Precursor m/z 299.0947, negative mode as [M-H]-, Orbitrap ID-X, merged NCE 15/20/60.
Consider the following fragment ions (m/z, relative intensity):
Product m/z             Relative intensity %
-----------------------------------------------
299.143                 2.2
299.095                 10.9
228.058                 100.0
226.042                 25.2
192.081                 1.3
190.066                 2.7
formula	C17H17ClN2O
groups	aniline nitrogen, benzene ring, aryl chloride
smiles	CCN=C1Nc2ccc(Cl)cc2C(C)(c2ccccc2)O1
name	6-chloro-N-ethyl-4-methyl-4-phenyl-3,1-benzoxazin-2-amine
